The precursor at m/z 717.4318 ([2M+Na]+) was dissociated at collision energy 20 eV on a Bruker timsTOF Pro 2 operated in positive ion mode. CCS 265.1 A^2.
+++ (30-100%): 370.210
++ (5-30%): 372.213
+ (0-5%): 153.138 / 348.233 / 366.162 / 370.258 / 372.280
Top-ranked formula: C19H29N3O3. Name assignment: N1-{4-[4-(propan-2-yloxy)phenyl]butan-2-yl}pyrrolidine-1,3-dicarboxamide. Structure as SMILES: CC(CCc1ccc(OC(C)C)cc1)NC(=O)N1CCC(C(N)=O)C1.
